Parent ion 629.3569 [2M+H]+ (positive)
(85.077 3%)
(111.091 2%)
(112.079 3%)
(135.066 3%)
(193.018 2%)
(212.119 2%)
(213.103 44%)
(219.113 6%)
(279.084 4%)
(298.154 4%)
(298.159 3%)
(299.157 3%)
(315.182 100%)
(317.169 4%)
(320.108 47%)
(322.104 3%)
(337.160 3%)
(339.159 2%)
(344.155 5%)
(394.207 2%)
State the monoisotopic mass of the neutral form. 314.1743. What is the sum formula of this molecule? C17H22N4O2. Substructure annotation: amide; benzene ring; pyrazole. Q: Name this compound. 4-({4-[(3,5-dimethyl-1H-pyrazol-1-yl)methyl]phenyl}formamido)butanamide. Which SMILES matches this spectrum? Cc1cc(C)n(Cc2ccc(C(=O)NCCCC(N)=O)cc2)n1. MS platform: Bruker timsTOF Pro 2. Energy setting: 40 eV. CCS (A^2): 242.9.
